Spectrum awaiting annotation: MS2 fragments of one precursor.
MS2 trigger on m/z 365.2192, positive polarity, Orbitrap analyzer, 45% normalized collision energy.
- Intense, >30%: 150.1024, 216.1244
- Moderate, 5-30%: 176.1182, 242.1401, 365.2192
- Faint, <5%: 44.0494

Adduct [M+H]+ -> M = 365.2192 - 1.0073 = 364.2119 Da
Within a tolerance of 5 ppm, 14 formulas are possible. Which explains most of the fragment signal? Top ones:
C19H24N8 -1.3 ppm, 100%
C18H28N4O4 +2.4 ppm, 62%
C16H25FN8O -4.4 ppm, 100%
Result: C19H24N8 (-1.3 ppm, RDBE 12). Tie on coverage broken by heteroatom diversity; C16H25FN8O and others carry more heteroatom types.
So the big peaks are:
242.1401 C13H16N5+, loss of C6H9N3
216.1244 C11H14N5+, loss of C8H11N3
176.1182 C10H14N3+, loss of C9H11N5
150.1024 C8H12N3+, loss of C11H13N5
Fragment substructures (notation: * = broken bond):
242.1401 *CCN(CC*)c1cc(-n2nc(C)cc2C)ncn1
176.1182 *CCN(CC*)c1ncnc(C)c1C
Output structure N1(c2cc(-n3nc(C)cc3C)ncn2)CCN(c2ncnc(C)c2C)CC1, formula C19H24N8.
